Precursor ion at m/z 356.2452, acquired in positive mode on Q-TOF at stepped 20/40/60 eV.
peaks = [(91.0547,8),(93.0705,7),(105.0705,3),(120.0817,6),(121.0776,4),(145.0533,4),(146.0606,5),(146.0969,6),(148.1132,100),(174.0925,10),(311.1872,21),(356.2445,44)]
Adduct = [M+H]+
Candidate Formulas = C20H29N5O (+2.0 ppm), C16H34FNO6 (+2.6 ppm), C14H34ClN5O3 (+8.2 ppm), C20H34FNOS (+9.6 ppm); 18 CHNOPSFCl formulas within 10 ppm
Formula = C20H29N5O
Precursor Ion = C20H30N5O+
Neutral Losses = C2H7N (dimethylamine or ethylamine) to 311.1872
Smiles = CCN(Cc1ccc(CN(C)C)cc1)C(=O)NC1CCc2[nH]ncc2C1
